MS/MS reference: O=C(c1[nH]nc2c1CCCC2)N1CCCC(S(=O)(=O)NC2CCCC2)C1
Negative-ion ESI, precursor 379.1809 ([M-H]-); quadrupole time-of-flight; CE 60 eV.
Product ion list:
63.9627:46 64.9701:30 82.0652:3 91.0301:5 93.0452:4 117.0452:2 119.0622:8 121.0774:29 130.0321:9 146.0736:3 147.0366:7 148.0445:100 164.0823:8 164.0876:3 190.0988:5 230.1302:13 230.1372:4 231.1182:3
